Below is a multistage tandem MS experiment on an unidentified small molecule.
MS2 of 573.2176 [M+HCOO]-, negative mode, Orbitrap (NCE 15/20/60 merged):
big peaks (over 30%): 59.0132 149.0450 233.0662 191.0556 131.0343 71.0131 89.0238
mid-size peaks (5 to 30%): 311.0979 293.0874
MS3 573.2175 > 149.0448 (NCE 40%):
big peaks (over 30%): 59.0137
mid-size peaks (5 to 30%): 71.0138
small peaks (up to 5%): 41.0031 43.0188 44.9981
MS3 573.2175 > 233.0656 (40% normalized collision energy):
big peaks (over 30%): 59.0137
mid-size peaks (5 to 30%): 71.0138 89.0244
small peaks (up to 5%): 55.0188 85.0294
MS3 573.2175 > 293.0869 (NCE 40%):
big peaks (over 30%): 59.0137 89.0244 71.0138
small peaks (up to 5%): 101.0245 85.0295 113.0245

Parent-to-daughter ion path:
C26H37O14- -(C21H28O9)-> C5H9O5-
C26H37O14- -(C17H24O7)-> C9H13O7-
C26H37O14- -(C15H20O5)-> C11H17O9-
Formula	C25H36O12
Name	Coreoside b
Smiles	C(CO)C(CCC=CC#CC#CC=CCO)OC1OC(CO)C(O)C(O)C1OC1OCC(O)C(O)C1O
